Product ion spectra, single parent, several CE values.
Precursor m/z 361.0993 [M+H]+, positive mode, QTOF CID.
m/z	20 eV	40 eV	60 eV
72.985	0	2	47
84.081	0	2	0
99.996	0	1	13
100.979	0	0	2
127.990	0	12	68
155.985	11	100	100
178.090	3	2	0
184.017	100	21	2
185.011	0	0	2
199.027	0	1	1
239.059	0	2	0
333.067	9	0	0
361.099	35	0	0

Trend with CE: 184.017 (C8H7ClNO2+) dominant early, 155.985 (C6H3ClNO2+) dominant late.
FRAGMENTS	184.017 C8H7ClNO2+, 155.985 C6H3ClNO2+, 127.990 C5H3ClNO+, 99.996 C4H3ClN+
FORMULA	C15H21ClN2O4S
SMILES	O=S(=O)(CC)C1CCN(C(=O)c2cnc(OCC)c(Cl)c2)CC1
